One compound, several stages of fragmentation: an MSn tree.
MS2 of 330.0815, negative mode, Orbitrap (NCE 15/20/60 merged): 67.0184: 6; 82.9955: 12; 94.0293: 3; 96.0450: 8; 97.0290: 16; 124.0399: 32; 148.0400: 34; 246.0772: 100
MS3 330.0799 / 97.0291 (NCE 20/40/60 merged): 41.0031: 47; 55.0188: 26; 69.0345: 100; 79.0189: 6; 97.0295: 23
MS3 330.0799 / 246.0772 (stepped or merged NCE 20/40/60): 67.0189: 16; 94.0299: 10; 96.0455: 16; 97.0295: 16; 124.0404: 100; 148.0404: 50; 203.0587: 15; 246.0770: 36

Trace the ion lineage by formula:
C17H16NO4S-, minus C12H11NO2S gives C5H5O2-
C17H16NO4S-, minus C4H4S gives C13H12NO4-
Adduct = [M-H]-
Formula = C17H17NO4S
Smiles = Cc1cc(C(=O)NCC(O)(c2ccoc2)c2cccs2)c(C)o1
